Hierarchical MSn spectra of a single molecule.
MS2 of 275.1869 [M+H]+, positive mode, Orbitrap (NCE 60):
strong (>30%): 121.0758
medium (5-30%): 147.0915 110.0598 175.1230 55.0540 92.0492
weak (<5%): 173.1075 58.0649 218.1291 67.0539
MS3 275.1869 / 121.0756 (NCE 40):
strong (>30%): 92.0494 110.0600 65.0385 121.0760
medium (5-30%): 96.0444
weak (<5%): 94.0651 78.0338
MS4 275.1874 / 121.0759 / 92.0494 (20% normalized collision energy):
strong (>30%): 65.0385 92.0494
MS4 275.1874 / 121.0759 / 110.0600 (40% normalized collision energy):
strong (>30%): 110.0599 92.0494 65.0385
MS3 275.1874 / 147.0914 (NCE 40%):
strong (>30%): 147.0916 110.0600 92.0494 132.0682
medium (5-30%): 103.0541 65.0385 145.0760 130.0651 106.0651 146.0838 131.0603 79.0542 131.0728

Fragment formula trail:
C15H23N4O+, minus C8H14N2O gives C7H9N2+, minus CH3N gives C6H6N+
C15H23N4O+, minus C6H12N2O gives C9H11N2+
{"formula": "C15H22N4O", "smiles": "Cc1cccc(N2CCC(NC(=O)NC3CC3)CC2)n1"}
